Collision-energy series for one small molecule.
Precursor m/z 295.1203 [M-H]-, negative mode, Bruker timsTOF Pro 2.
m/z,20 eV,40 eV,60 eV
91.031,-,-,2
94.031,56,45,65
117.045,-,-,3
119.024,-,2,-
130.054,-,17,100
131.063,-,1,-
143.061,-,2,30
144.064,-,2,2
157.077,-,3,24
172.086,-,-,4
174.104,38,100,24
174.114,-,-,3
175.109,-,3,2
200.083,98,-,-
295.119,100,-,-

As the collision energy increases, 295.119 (C16H15N4O2-) gives way to 130.054 (C8H6N2-) as the dominant ion.
Q: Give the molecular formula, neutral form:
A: C16H16N4O2
Q: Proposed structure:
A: c1cccc2nc(CCCNC(=O)c3ccc(O)nc3)[nH]c12
